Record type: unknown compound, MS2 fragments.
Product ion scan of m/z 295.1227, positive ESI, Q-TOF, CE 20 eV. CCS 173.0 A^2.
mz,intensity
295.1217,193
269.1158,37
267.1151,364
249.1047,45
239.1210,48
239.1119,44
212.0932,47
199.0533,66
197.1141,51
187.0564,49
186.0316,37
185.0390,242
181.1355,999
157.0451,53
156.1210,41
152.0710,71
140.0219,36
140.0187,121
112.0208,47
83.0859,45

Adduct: [M+H]+
Fragments: 186.0316 C6H8N3O2S+, 152.0710 C8H10NO2+, 83.0859 C6H11+
Formula: C13H18N4O2S
Rdbe: 7
Groups: amide; lactam; piperazine
Smiles: O=C1CN(C(=O)c2cnns2)CCN1CC1CCCC1
Name: 1-(cyclopentylmethyl)-4-(1,2,3-thiadiazole-5-carbonyl)piperazin-2-one
